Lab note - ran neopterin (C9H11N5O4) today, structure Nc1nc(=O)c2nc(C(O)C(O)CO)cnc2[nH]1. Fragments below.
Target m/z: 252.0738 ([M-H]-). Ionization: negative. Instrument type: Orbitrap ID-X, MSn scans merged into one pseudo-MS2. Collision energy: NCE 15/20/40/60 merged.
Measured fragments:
41.0143[100] 66.0096[145] 68.0140[93] 92.0252[92] 95.0249[132] 119.0361[171] 122.0358[209] 147.0311[494] 150.0308[76] 190.0367[80] 191.0446[51] 192.0522[1000] 198.0637[82] 208.0480[106] 226.0585[230] 252.0729[227]
